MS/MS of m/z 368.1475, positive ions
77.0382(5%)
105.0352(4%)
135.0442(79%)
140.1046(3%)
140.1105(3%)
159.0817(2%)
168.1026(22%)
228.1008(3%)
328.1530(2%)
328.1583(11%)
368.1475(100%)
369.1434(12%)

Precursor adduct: [M+Na]+. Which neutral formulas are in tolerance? C12H29ClN3O4P (-0.4 ppm), C19H23NO5 (+1.9 ppm), C20H24FNOS (+5.8 ppm), C19H24ClN3O (-7.3 ppm), C11H26Cl2FN7 (-8.1 ppm); 49 CHNOPSFCl formulas within 10 ppm. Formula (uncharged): C19H23NO5. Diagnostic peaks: 135.0442 = methylenedioxybenzyl or methoxybenzoyl, 77.0382 = phenyl. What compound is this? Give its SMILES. C1(C(=O)O)CCC(C(=O)N(Cc2ccc3c(c2)OCO3)CC2CC2)C1. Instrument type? Bruker timsTOF Pro 2. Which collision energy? 20/40/60 eV combined. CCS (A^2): 193.7.
